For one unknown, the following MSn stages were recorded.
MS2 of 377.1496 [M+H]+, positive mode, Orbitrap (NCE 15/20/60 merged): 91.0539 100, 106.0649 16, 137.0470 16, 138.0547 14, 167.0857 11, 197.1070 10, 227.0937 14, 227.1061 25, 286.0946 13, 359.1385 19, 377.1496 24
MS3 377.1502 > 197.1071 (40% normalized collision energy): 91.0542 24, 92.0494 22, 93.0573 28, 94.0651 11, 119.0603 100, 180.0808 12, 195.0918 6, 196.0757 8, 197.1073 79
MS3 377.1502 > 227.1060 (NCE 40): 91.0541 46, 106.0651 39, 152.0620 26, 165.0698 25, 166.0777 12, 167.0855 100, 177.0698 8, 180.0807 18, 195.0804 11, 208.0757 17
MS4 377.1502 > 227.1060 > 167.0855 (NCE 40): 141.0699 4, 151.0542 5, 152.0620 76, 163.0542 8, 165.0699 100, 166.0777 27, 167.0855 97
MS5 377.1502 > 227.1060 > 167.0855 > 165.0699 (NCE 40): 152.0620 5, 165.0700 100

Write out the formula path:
C22H21N2O4+ -(C9H8O4)-> C13H13N2+
1. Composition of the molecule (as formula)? C22H20N2O4
2. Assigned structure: COc1cccc(C=NNc2ccccc2C(=O)O)c1OCc1ccccc1
